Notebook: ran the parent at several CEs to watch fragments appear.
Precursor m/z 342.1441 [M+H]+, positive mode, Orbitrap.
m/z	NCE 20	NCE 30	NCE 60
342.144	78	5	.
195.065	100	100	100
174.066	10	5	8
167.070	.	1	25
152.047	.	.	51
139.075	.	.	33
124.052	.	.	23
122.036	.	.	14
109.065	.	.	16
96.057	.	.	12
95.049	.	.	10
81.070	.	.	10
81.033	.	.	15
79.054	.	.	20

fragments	195.065 C10H11O4+, 174.066 C9H8N3O+, 167.070 C9H11O3+, 152.047 C8H8O3+, 139.075 C8H11O2+, 124.052 C7H8O2+, 122.036 C7H6O2+, 109.065 C7H9O+
formula	C18H19N3O4
smiles	COc1cc(C(=O)Nc2nc3ccccc3n2C)cc(OC)c1OC
